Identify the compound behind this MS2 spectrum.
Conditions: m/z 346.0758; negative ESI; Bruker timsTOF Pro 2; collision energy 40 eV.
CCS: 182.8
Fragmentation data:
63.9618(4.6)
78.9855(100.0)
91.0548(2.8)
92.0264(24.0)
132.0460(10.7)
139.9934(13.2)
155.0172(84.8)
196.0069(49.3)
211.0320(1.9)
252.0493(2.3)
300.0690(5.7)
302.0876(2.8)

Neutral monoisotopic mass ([M-H]-): 346.0758 + 1.0073 = 347.0831 Da
formula_candidates=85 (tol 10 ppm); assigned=C17H17NO5S; error=+1.0 ppm; rdbe=10
Here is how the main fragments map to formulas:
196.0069 C8H6NO3S-, loss of C9H10O2
155.0172 C7H7O2S-, loss of C10H9NO3
139.9934 C6H4O2S-, loss of C11H12NO3
132.0460 C8H6NO-, loss of C9H10O4S
78.9855 CH3O2S-, loss of C16H13NO3
Candidate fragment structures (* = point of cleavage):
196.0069 *NC(=O)c1cccc(S(C)(=O)=O)c1
155.0172 *c1cccc(S(C)(=O)=O)c1
139.9934 *c1cccc(S(*)(=O)=O)c1
78.9855 *S(C)(=O)=O
The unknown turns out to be (2S)-2-[(3-methanesulfonylphenyl)formamido]-3-phenylpropanoic acid; its formula is C17H17NO5S and its SMILES is CS(=O)(=O)c1cccc(C(=O)NC(Cc2ccccc2)C(=O)O)c1.
